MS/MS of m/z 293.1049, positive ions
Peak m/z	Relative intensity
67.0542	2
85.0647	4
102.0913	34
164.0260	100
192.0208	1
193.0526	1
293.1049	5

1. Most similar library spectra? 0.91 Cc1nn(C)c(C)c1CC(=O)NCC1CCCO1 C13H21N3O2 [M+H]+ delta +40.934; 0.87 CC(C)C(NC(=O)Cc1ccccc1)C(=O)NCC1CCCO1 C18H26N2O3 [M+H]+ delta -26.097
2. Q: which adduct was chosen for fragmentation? [M+H]+
3. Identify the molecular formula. C15H17ClN2O2
4. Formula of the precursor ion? C15H18ClN2O2+
5. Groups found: amide; benzene ring; indole; aryl chloride
6. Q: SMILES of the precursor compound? c1(Cl)ccc2c(CC(=O)NCC3CCOC3)c[nH]c2c1
7. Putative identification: 2-(6-chloro-1H-indol-3-yl)-N-[(oxolan-3-yl)methyl]acetamide
8. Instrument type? Orbitrap ID-X
9. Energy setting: 30% (normalized)
